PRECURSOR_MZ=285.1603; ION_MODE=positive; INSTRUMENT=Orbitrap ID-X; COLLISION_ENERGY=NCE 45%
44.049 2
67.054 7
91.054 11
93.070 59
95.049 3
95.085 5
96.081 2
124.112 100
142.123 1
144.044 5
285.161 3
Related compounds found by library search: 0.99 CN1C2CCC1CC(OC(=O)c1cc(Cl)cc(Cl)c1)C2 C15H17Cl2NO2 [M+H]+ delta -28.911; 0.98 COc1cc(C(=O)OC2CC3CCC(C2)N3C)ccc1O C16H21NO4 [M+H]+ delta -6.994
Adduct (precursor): [M+H]+
What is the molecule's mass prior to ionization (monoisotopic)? 284.1525
Empirical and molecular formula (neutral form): C17H20N2O2
Predicted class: Organoheterocyclic compounds > Indoles and derivatives > Indolecarboxylic acids and derivatives
Predicted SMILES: C(=O)(OC1CC2CCC(C1)N2C)c1c[nH]c2ccccc12
What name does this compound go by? tropisetron
